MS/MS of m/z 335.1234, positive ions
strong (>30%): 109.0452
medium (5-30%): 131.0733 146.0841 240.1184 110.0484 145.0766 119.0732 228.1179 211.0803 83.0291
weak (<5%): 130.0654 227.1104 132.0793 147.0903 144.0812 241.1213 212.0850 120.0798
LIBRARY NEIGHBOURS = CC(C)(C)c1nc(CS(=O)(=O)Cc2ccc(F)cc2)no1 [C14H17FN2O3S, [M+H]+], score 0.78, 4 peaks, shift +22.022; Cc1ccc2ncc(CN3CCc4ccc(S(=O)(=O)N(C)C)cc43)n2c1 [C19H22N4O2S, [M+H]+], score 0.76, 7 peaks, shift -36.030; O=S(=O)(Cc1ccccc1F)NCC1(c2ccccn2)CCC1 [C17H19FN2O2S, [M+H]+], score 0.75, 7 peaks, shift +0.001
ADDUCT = [M+H]+
FORMULA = C17H19FN2O2S
DIAGNOSTIC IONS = 109.0452 = fluorobenzyl
SMILES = CS(=O)(=O)N1CCc2c(cccc2NCc2cccc(F)c2)C1
INSTRUMENT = Bruker timsTOF Pro 2
COLLISION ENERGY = 40 eV
CCS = 175.6
